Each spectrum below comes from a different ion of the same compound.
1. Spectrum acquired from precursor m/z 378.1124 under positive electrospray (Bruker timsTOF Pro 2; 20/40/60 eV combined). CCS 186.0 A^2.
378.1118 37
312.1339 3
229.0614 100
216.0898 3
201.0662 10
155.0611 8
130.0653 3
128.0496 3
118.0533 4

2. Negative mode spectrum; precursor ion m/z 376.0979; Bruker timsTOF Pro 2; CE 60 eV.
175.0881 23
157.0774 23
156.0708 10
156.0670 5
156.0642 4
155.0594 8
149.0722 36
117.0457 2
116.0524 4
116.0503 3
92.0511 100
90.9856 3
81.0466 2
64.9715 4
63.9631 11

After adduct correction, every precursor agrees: 377.1051 from 378.1124 as [M+H]+, 377.1052 from 376.0979 as [M-H]-.
Formula	C17H19N3O5S
Fragments	from the [M-H]- precursor, 175.0881 C10H11N2O-; 157.0774 C10H9N2-; 92.0511 C6H6N-; 64.9715 HO2S-; 63.9631 O2S-
Smiles	Cc1c(C(=O)O)cnn1-c1ccc(C(=O)N(C)C2CCS(=O)(=O)C2)cc1
Name	1-{4-[(1,1-dioxo-1lambda6-thiolan-3-yl)(methyl)carbamoyl]phenyl}-5-methyl-1H-pyrazole-4-carboxylic acid
